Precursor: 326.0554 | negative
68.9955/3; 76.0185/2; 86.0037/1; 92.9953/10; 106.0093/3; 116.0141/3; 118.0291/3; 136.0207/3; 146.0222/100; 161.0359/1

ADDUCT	[M-H]-
CANDIDATE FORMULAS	C14H9F4N3O2 (-1.3 ppm), C10H15ClFN3O6 (-2.0 ppm), C7H16ClF2N3O7 (-5.5 ppm), C14H15ClFN3OS (+5.6 ppm), C9H10ClN9O3 (+9.7 ppm); 78 CHNOPSFCl formulas within 10 ppm
FORMULA	C14H9F4N3O2
FRAGMENTS	146.0222 C6H3F3N-, 136.0207 C7H3FNO-, 68.9955 CF3-
SMILES	NC(=O)c1ccc(NC(=O)c2cccnc2C(F)(F)F)c(F)c1
NAME	N-(4-carbamoyl-2-fluorophenyl)-2-(trifluoromethyl)pyridine-3-carboxamide
INSTRUMENT	Bruker timsTOF Pro 2
COLLISION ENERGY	60 eV
CCS	167.7
